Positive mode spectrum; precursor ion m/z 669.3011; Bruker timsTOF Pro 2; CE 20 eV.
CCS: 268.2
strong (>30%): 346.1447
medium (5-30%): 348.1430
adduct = [2M+Na]+
formula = C17H25NO3S
precursor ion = C34H50N2NaO6S2+
fragments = 346.1447 C17H25NNaO3S+
rdbe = 6
